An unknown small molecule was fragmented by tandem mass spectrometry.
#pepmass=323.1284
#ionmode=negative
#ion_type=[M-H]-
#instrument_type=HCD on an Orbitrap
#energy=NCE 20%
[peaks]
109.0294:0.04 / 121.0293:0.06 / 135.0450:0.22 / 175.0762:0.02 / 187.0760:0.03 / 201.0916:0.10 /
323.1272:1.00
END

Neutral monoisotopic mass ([M-H]-): 323.1284 + 1.0073 = 324.1357 Da
Even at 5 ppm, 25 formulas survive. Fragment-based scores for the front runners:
C10H18F2N6O4 -0.3 ppm, 100%
C15H21ClN4O2 +1.2 ppm, 100%
C20H20O4 -1.5 ppm, 100%
C14H21N4O3P +1.7 ppm, 100%
Candidate C20H20O4 preferred (-1.5 ppm, RDBE 11); candidates such as C10H18F2N6O4 achieve the same coverage only with more heteroatom kinds.
My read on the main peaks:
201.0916 C13H13O2-, loss of C7H6O2
135.0450 C8H7O2-, loss of C12H12O2
121.0293 C7H5O2-, loss of C13H14O2
109.0294 C6H5O2-, loss of C14H14O2
Give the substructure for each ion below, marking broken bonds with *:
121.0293 *C(*)c1ccc(O)cc1O
109.0294 *c1ccc(O)cc1O
Answer: Glabridin; C20H20O4; CC1(C)C=Cc2c(ccc3c2OCC(c2ccc(O)cc2O)C3)O1
Source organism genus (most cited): Glycyrrhiza
